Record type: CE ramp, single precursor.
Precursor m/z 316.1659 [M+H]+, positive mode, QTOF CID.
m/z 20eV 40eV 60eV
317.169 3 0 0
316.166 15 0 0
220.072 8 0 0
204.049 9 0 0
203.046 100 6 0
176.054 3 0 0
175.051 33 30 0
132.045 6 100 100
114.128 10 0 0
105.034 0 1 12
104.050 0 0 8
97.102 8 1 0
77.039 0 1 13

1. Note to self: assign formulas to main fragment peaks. 203.046 C10H7N2O3+; 175.051 C9H7N2O2+; 114.128 C7H16N+; 105.034 C7H5O+; 77.039 C6H5+
2. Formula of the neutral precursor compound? C17H21N3O3
3. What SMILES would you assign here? CC(C)(CNC(=O)Cn1c(=O)[nH]c(=O)c2ccccc21)C1CC1
